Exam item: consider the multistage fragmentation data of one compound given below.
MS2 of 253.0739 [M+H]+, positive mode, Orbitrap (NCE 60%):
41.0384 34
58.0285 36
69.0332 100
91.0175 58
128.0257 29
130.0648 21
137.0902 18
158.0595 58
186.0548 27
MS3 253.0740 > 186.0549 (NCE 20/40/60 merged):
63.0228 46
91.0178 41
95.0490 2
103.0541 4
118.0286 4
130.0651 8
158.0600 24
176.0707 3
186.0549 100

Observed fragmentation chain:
C12H14ClN2O2+ -(CH6ClN)-> C11H8NO2+
- Empirical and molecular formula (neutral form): C12H13ClN2O2
- Annotated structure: CNC(=O)c1ccc(Cl)c(NC(=O)C2CC2)c1
